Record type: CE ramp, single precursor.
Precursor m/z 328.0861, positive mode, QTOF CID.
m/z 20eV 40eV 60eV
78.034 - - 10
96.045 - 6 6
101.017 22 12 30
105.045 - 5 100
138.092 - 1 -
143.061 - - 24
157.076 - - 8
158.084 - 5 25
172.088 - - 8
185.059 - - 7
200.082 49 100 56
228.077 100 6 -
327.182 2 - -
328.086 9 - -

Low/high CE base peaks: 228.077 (C12H10N3O2+) / 105.045 (C6H5N2+).
1. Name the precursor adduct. [M+H]+
2. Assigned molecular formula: C15H13N5O2S
3. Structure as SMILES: Cc1nc(-c2cccnc2)[nH]c(=O)c1CC(=O)Nc1nccs1
